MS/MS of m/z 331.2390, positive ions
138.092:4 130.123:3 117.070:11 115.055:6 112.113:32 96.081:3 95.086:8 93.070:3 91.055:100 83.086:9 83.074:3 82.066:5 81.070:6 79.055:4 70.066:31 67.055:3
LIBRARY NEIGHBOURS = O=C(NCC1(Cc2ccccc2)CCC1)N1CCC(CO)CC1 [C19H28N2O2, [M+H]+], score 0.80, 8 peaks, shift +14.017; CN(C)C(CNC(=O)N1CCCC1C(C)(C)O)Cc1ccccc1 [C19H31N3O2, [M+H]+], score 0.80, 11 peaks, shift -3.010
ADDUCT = [M+H]+
CANDIDATE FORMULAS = C18H35O3P (-2.0 ppm), C19H35ClO2 (-2.5 ppm), C20H30N2O2 (+3.0 ppm), C17H34N2O2S (-7.2 ppm); 13 CHNOPSFCl formulas within 10 ppm
FORMULA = C20H30N2O2
FRAGMENTS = 117.070 C9H9+; 115.055 C9H7+; 112.113 C7H14N+; 95.086 C7H11+; 91.055 C7H7+; 83.086 C6H11+; 81.070 C6H9+; 70.066 C4H8N+
DIAGNOSTIC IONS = 91.055 = benzyl/tropylium
SMILES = CC1(C)CN(C(=O)NC2CCCC(c3ccccc3)C2)CCC1O
INSTRUMENT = Bruker timsTOF Pro 2
COLLISION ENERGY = 60 eV
CCS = 186.1
